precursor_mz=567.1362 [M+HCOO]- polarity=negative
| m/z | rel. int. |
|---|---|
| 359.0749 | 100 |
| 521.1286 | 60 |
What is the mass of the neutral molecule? 522.1373
Which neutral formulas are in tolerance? C24H26O13 (+1.3 ppm), C27H16F2N8O2 (+3.0 ppm), C18H28Cl2F4N6OS (+4.1 ppm), C17H28ClF4N6O2PS (+4.5 ppm); 288 CHNOPSFCl formulas within 5 ppm
Formula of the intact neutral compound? C24H26O13
Parent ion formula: C25H27O15-
Top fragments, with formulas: 521.1286 C24H25O13-
Enter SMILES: COc1cc(OC)c(-c2coc3cc(OC4OC(CO)C(O)C(O)C4O)c(OC)c(O)c3c2=O)cc1O
Instrument: Orbitrap ID-X
Collision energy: NCE 20
